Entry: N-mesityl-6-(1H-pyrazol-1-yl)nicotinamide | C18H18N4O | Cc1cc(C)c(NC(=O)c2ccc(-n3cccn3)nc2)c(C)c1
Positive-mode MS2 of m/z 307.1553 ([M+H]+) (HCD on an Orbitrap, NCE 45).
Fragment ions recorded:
m/z 91.054 (rel. 4), 117.057 (rel. 5) = C8H7N+, 118.065 (rel. 2) = C8H8N+, 119.085 (rel. 9) = C9H11+, 134.096 (rel. 5) = C9H12N+, 144.055 (rel. 8) = C8H6N3+, 145.063 (rel. 4) = C8H7N3+, 146.071 (rel. 7) = C8H8N3+, 162.066 (rel. 3), 172.050 (rel. 100) = C9H6N3O+, 174.066 (rel. 2) = C9H8N3O+, 221.107 (rel. 3) = C15H13N2+, 239.117 (rel. 3) = C15H15N2O+, 307.155 (rel. 11) = C18H19N4O+.
